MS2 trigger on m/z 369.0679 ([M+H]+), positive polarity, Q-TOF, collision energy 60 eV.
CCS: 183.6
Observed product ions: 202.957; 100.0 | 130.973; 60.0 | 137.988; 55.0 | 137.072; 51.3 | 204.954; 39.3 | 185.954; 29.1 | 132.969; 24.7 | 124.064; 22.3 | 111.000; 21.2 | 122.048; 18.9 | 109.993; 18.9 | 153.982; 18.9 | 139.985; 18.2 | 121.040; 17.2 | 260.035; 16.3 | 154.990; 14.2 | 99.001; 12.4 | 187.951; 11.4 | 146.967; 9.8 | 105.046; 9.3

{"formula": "C16H17ClN2O4S", "fragments": "202.957 C7H4ClO3S+; 185.954 C7H3ClO2S+; 146.967 C5H4ClOS+; 137.072 C7H9N2O+; 130.973 C5H4ClS+; 124.064 C6H8N2O+; 122.048 C6H6N2O+; 121.040 C6H5N2O+", "smiles": "CCS(=O)(=O)c1ccc(Cl)cc1C(=O)N(C)c1ccc(OC)nc1"}
